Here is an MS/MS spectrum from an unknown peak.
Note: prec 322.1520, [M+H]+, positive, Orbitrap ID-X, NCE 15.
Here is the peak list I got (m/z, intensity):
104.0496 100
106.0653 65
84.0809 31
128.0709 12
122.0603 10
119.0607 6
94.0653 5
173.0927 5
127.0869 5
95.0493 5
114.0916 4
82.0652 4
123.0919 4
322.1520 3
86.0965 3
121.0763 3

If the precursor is [M+H]+, then M = 322.1520 - 1.0073 = 321.1447 Da.
Searched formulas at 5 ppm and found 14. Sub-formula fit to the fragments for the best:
C14H19N5O4 +3.2 ppm, 100%
C12H21F2N5OS +3.8 ppm, 93%
C12H16FN9O -4.5 ppm, 93%
The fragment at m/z 128.0709 argues against C12H16FN9O, since only C14H19N5O4 gives a fit, namely C6H10NO2+.
Record: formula C14H19N5O4; mass accuracy +3.2 ppm; RDBE 8; chosen by fragment support.
What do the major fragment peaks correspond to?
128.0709 C6H10NO2+, loss of C8H10N4O2
122.0603 C7H8NO+, loss of C7H12N4O3
106.0653 C7H8N+, loss of C7H12N4O4
104.0496 C7H6N+, loss of C7H14N4O4
84.0809 C5H10N+, loss of C9H10N4O4
The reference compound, [N-]=[N+]=Nc1ccccc1COC(=O)NCCCCC(N)C(=O)O, has the formula C14H19N5O4.
